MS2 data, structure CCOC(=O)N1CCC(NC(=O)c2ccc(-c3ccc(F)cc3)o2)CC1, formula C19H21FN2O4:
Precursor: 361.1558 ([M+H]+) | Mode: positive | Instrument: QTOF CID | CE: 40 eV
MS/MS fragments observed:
Ion m/z	Int.	assignment
84.081	11	C5H10N+
112.112	2	C7H14N+
128.071	7	C6H10NO2+
133.046	37	C9H6F+
189.035	100	C11H6FO2+
206.062	7	C11H9FNO2+
315.115	4	C17H16FN2O3+
